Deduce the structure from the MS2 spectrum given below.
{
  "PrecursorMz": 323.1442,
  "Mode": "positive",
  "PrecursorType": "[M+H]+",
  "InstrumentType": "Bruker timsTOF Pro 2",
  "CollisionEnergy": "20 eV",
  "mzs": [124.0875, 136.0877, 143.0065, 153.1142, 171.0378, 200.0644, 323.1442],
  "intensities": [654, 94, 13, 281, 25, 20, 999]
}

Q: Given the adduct [M+H]+, what is the neutral mass? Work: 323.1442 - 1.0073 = 322.1369 Da.
Of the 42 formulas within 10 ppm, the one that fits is C16H20ClFN4 (+2.7 ppm, RDBE 8).
Observed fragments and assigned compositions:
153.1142 C7H13N4+, loss of C9H8ClF
136.0877 C7H10N3+, loss of C9H11ClFN
124.0875 C6H10N3+, loss of C10H11ClFN
Identification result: [1-(3-chloro-2-fluorophenyl)propyl]({5H,6H,7H,8H-[1,2,4]triazolo[4,3-a]pyridin-3-yl}methyl)amine (C16H20ClFN4) with SMILES CCC(NCc1nnc2n1CCCC2)c1cccc(Cl)c1F.
